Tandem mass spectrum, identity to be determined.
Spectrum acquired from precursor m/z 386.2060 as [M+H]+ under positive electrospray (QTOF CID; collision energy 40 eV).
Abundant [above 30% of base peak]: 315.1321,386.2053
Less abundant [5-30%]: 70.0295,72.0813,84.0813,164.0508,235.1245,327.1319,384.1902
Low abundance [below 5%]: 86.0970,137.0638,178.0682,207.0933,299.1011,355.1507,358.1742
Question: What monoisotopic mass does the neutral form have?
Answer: 385.1977
Question: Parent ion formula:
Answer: C19H27F3N3O2+
Question: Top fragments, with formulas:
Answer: 315.1321 C15H18F3N2O2+, 164.0508 C9H7FNO+, 72.0813 C4H10N+
Question: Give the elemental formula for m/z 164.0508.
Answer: C9H7FNO+
Question: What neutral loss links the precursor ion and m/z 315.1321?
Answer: C4H9N
Question: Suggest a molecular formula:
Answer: C19H26F3N3O2
Question: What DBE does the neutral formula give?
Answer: 7
Question: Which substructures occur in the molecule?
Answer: amide; tertiary amine; aniline nitrogen; benzene ring; piperazine; morpholine; aryl fluoride
Question: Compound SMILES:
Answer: CCN1CCN(c2ccc(C(=O)N3CCOCC3CC(F)F)cc2F)CC1
